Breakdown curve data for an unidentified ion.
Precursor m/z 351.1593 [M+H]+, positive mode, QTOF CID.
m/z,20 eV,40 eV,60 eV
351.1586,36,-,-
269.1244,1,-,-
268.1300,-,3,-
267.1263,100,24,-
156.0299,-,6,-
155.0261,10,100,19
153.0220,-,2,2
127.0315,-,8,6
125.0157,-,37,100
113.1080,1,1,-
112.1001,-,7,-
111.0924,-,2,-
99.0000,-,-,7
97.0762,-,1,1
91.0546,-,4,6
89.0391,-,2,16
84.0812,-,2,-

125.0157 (C7H6Cl+) becomes the base peak at high energy, while 267.1263 (C14H20ClN2O+) holds that role at low energy.
Question: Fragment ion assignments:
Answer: 267.1263 C14H20ClN2O+; 155.0261 C8H8ClO+; 125.0157 C7H6Cl+; 89.0391 C7H5+
Question: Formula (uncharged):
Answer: C17H23ClN4O2
Question: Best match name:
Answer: 1-[(5-chloro-2-methoxyphenyl)methyl]-4-[1-(3-methyl-1,2,4-oxadiazol-5-yl)ethyl]piperazine
Question: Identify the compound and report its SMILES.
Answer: COc1ccc(Cl)cc1CN1CCN(C(C)c2nc(C)no2)CC1
